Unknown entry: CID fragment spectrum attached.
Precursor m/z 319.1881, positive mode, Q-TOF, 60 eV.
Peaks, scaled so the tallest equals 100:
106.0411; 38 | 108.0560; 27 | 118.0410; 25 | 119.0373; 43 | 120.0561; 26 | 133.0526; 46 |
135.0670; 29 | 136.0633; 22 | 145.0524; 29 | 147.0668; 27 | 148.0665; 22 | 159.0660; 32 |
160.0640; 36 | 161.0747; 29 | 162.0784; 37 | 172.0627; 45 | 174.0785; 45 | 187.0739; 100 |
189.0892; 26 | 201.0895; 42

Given [M+H]+, one obtains M = 319.1881 - 1.0073 = 318.1808 Da.
Exam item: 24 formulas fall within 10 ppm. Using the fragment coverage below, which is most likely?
C15H22N6O2 +1.3 ppm, 93%
C12H23FN6O3 -2.3 ppm, 62%
C13H27N4O3P -3.9 ppm, 81%
C14H27ClN4O2 -4.5 ppm, 72%
Since C15H22N6O2 explains more fragment intensity than any rival, it was chosen (+1.3 ppm, RDBE 8).
How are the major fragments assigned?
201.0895 C9H9N6+, loss of C6H14O2
187.0739 C8H7N6+, loss of C7H16O2
174.0785 C8H8N5+, loss of C7H15NO2
172.0627 C8H6N5+, loss of C7H17NO2
162.0784 C7H8N5+, loss of C8H15NO2
160.0640 C7H6N5+, loss of C8H17NO2
133.0526 C6H5N4+, loss of C9H18N2O2
119.0373 C5H3N4+, loss of C10H20N2O2
106.0411 C5H4N3+, loss of C10H19N3O2
This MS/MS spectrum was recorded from Nc1c(N2CCOC(COC(C)C)C2)ncnc1-n1cccn1, which has the formula C15H22N6O2.
